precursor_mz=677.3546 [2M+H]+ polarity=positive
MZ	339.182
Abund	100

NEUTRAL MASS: 338.1743
FORMULA: C19H22N4O2
INSTRUMENT: Bruker timsTOF Pro 2
COLLISION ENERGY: 20 eV
CCS: 272.0
